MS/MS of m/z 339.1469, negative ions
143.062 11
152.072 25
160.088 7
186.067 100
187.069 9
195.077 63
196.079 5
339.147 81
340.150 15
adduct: [M-H]-
candidate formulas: C18H20N4O3 (+1.9 ppm), C18H28O2S2 (+3.2 ppm), C12H22F2N4O5 (-4.9 ppm), C13H18F2N8O (-8.8 ppm), C14H16N10O (+9.8 ppm); 50 CHNOPSFCl formulas within 10 ppm
formula: C18H20N4O3
fragments: 195.077 C9H11N2O3-, 186.067 C10H8N3O-, 160.088 C9H10N3-, 152.072 C8H10NO2-, 143.062 C9H7N2-
rdbe: 11
smiles: COC(=O)c1c(C)[nH]c(C(=O)NCCc2nc3ccccc3[nH]2)c1C
instrument: Bruker timsTOF Pro 2
collision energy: 20 eV
ccs: 183.8
